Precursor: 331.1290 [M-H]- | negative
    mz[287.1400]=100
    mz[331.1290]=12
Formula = C17H20N2O5
Precursor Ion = C17H19N2O5-
Fragments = 287.1400 C16H19N2O3-
Groups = carboxylic acid, methoxy, tertiary amine, benzene ring, pyrrolidine
Smiles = COc1ccc(OC)c(C2CCCN2Cc2nc(C(=O)O)co2)c1
Instrument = Bruker timsTOF Pro 2
Collision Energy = 20 eV
Ccs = 182.5
